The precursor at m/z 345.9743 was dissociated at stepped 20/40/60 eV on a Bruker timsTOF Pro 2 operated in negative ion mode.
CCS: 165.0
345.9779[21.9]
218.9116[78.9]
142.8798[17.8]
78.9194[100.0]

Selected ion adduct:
[M-H]-
Which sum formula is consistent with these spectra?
C12H14BrNO4S
What's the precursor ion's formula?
C12H13BrNO4S-
Fragmentation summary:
218.9116 C6H4BrO2S-; 78.9194 Br-
Functional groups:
carboxylic acid, sulfonamide, benzene ring, pyrrolidine, aryl bromide
Best-matching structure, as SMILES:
CC1CCN(S(=O)(=O)c2ccccc2Br)C1C(=O)O
State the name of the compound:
1-(2-bromobenzenesulfonyl)-3-methylpyrrolidine-2-carboxylic acid
